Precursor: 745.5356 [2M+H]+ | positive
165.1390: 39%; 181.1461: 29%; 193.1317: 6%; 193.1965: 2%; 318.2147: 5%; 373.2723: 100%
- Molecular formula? C20H32N6O
- What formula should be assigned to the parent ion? C40H65N12O2+
- What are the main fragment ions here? 373.2723 C20H33N6O+, 193.1317 C11H17N2O+, 181.1461 C9H17N4+, 165.1390 C10H17N2+
- Molecular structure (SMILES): C1CC(c2n[nH]c(CC)n2)CCN1C(=O)Cc1c(C)nn(CC(C)C)c1C
- Which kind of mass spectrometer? Bruker timsTOF Pro 2
- CE: 60 eV
- CCS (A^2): 290.2
